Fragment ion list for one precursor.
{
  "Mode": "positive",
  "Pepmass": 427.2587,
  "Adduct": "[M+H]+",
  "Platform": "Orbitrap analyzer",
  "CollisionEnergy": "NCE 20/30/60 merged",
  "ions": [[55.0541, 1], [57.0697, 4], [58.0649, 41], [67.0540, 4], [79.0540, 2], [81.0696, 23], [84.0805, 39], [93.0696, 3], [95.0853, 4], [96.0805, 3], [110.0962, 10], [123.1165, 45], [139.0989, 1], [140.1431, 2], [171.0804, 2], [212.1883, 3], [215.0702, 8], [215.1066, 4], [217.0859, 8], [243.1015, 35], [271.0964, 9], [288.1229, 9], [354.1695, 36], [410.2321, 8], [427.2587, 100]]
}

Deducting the [M+H]+ adduct from the precursor gives 427.2587 - 1.0073 = 426.2514 Da.
How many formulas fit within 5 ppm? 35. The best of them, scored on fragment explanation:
C15H32F2N8O4 -0.1 ppm, 81%
C23H36F2N2OS -0.5 ppm, 99%
C20H35ClN6O2 +1.0 ppm, 92%
C25H34N2O4 -1.0 ppm, 100%
With C25H34N2O4, the peak at m/z 215.1066 becomes C14H15O2+; with C23H36F2N2OS it stays unassigned.
Of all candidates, C25H34N2O4 explains the product ions best (-1.0 ppm, RDBE 10).
How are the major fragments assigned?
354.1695 C21H24NO4+, loss of C4H11N
243.1015 C15H15O3+, loss of C10H20N2O
123.1165 C9H15+, loss of C16H20N2O4
84.0805 C5H10N+, loss of C20H25NO4; tetrahydropyridinium (piperidine type)
58.0649 C3H8N+, loss of C22H27NO4
Interpreted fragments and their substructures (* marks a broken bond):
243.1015 *C(C)Oc1cc(C)cc2oc(=O)c3c(c12)CCC3
This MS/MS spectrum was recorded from Cc1cc(OC(C)C(=O)NC2CC(C)(C)NC(C)(C)C2)c2c3c(c(=O)oc2c1)CCC3, which has the formula C25H34N2O4.
